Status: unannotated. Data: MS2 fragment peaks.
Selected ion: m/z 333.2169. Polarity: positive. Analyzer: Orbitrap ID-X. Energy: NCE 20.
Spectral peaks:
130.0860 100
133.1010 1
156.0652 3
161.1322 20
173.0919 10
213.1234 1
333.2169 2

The [M+H]+ assignment implies a neutral mass of 333.2169 - 1.0073 = 332.2096 Da.
The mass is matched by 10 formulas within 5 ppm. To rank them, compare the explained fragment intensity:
C19H28N2O3 -1.1 ppm, 100%
C13H29N6O2P +2.0 ppm, 89%
C12H25FN8O2 +3.5 ppm, 89%
C16H29FN2O4 -4.6 ppm, 84%
C17H30F2N2S -0.5 ppm, 25%
Formula C19H28N2O3 matches the most product ion signal (-1.1 ppm, 7 rings plus double bonds).
Explaining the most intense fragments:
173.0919 C7H13N2O3+, loss of C12H16
161.1322 C12H17+, loss of C7H12N2O3
156.0652 C7H10NO3+, loss of C12H19N
130.0860 C6H12NO2+, loss of C13H17NO
Proposed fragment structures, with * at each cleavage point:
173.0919 *NC(=O)N1CC2COCC(C1)O2
161.1322 *C(CC)c1ccc(C(C)C)cc1
156.0652 *C(=O)N1CC2COCC(C1)O2
130.0860 *N1CC2COCC(C1)O2
The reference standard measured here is N-{1-[4-(propan-2-yl)phenyl]propyl}-3,9-dioxa-7-azabicyclo[3.3.1]nonane-7-carboxamide, C19H28N2O3, C1OCC2CN(C(=O)NC(CC)c3ccc(C(C)C)cc3)CC1O2.
